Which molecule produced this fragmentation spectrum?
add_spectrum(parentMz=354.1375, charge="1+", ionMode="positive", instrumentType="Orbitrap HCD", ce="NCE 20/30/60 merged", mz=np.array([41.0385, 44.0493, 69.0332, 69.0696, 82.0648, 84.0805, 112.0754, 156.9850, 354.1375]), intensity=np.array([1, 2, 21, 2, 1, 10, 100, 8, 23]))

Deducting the [M+H]+ adduct from the precursor gives 354.1375 - 1.0073 = 353.1302 Da.
Candidate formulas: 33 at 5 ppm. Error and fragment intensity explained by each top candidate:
C10H23N7O3S2 -0.4 ppm, 100%
C16H21FN3O3P -0.7 ppm, 100%
C17H21ClFN3O2 -1.2 ppm, 100%
C18H19N5OS -2.3 ppm, 100%
C12H18F3N5O4 -2.5 ppm, 100%
NOTE: C17H21ClFN3O2 and C10H23N7O3S2 tie on coverage -> reporting C17H21ClFN3O2 (-1.2 ppm, RDBE 8)
Formulas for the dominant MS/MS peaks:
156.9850 C7H3ClFO+, loss of C10H19N3O
112.0754 C6H10NO+, loss of C11H12ClFN2O
84.0805 C5H10N+, loss of C12H12ClFN2O2
69.0332 C4H5O+, loss of C13H17ClFN3O
Matched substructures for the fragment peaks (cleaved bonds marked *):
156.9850 *C(=O)c1ccc(Cl)cc1F
112.0754 *CCN1CCCC1=O
69.0332 *CCCC(*)=O
Formula C17H21ClFN3O2 - structure O=C1CCCN1CCN1CCN(C(=O)c2ccc(Cl)cc2F)CC1.
